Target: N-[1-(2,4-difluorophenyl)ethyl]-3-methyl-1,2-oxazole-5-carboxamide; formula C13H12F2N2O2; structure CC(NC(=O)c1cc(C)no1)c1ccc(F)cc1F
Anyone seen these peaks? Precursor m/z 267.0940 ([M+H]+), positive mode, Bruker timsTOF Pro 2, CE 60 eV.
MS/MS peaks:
# > 30 %
75.0222 101.0389
# 5–30 %
95.0293 115.0349 121.0408 121.0450
# ≤ 5 %
74.0130 129.0468
